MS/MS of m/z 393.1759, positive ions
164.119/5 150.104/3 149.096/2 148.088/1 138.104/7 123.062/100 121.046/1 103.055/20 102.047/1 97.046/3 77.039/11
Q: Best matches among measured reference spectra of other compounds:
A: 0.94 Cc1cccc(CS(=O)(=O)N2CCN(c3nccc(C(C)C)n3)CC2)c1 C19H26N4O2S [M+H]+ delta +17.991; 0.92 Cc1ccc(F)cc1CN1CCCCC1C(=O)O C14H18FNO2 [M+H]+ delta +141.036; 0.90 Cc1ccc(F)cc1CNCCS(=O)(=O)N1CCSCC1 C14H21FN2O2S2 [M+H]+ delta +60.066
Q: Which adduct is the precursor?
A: [M+H]+
Q: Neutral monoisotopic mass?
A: 392.1682
Q: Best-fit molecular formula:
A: C19H25FN4O2S
Q: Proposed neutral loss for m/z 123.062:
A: C11H18N4O2S
Q: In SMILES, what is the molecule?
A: Cc1ccc(CS(=O)(=O)N2CCN(c3nccc(C(C)C)n3)CC2)cc1F
Q: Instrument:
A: Bruker timsTOF Pro 2
Q: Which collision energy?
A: 60 eV
Q: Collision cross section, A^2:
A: 190.6
